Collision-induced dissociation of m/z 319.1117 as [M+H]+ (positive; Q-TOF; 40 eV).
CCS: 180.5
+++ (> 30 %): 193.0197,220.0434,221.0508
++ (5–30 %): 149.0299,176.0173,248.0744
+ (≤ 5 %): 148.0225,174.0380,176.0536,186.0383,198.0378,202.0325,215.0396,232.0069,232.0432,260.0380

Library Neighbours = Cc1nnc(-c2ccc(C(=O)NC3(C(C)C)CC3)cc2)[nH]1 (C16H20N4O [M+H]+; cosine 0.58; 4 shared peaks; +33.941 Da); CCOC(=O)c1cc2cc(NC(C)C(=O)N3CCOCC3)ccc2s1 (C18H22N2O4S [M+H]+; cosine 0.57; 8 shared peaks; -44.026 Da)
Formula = C16H18N2O3S
Smiles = CCOC(=O)c1cc2cc(NC3CCN(C)C3=O)ccc2s1
Name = ethyl 5-[(1-methyl-2-oxopyrrolidin-3-yl)amino]-1-benzothiophene-2-carboxylate
